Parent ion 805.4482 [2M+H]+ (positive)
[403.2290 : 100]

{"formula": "C20H30N6OS", "precursor_ion": "C40H61N12O2S2+", "fragments": "403.2290 C20H31N6OS+", "instrument": "Bruker timsTOF Pro 2", "collision_energy": "stepped 20/40/60 eV", "ccs": "276.1"}
